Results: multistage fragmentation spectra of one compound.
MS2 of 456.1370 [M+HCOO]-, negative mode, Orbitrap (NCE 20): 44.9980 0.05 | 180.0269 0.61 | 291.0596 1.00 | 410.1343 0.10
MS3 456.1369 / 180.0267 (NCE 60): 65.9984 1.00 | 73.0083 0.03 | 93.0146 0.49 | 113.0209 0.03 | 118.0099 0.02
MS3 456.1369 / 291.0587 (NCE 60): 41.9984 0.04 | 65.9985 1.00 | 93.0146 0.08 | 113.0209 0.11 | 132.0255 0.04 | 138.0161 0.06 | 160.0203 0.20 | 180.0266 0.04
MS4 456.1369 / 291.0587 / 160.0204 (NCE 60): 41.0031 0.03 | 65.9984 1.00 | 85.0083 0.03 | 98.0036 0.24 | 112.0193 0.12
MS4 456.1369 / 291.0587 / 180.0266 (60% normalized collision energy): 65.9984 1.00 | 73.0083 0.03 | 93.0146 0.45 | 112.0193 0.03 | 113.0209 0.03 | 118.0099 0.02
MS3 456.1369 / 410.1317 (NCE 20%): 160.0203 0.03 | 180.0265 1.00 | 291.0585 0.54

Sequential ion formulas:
C23H20F2N3O5-, minus C14H16N2O4 gives C9H4F2NO-
C23H20F2N3O5-, minus C9H11NO2 gives C14H9F2N2O3-, minus C5H6FNO2 gives C9H3FNO-
C23H20F2N3O5-, minus C9H11NO2 gives C14H9F2N2O3-, minus C5H5NO2 gives C9H4F2NO-
C23H20F2N3O5-, minus CH2O2 gives C22H18F2N3O3-
Question: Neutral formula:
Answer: C22H19F2N3O3
Question: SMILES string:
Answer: Cc1ccc(N2CC(C(=O)NCc3cc(-c4ccc(F)cc4F)on3)CC2=O)cc1
